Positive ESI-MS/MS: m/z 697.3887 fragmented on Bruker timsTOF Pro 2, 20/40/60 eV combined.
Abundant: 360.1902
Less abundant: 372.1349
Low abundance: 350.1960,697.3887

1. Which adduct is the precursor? [2M+Na]+
2. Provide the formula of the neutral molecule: C17H27N3O4
3. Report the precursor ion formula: C34H54N6NaO8+
